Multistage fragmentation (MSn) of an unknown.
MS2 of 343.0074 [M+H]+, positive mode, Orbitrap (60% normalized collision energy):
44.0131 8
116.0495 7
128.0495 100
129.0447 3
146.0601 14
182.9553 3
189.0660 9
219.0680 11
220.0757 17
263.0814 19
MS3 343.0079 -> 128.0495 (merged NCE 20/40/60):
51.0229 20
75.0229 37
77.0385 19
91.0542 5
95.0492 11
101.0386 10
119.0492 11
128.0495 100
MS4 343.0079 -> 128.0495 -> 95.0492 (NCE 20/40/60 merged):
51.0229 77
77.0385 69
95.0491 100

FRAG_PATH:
C16H12BrN2O2+ -(C7H6BrNO2)-> C9H6N+
FORMULA: C16H11BrN2O2
SMILES: NC(=O)c1cc(Oc2ccc(Br)cc2)nc2ccccc12
NAME: 2-(4-bromophenoxy)quinoline-4-carboxamide
